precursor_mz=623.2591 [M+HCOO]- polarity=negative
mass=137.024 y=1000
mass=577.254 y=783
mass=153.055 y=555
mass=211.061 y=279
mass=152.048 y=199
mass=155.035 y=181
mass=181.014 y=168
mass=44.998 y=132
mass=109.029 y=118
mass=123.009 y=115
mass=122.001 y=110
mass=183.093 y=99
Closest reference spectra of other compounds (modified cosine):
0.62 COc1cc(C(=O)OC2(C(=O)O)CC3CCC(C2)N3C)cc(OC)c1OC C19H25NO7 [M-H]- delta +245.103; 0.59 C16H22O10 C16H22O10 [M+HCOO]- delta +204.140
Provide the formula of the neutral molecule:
C32H38N2O8
Which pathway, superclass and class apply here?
Alkaloids > Tryptophan alkaloids > Yohimbine-like alkaloids
What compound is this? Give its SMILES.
COC(=O)C1C2CC3c4[nH]c5ccccc5c4CCN3CC2CC(OC(=O)c2cc(OC)c(OC)c(OC)c2)C1OC
Name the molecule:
Deserpidine
Most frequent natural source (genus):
Rauvolfia
Which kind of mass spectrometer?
Orbitrap ID-X
Energy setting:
NCE 15/20/60 merged
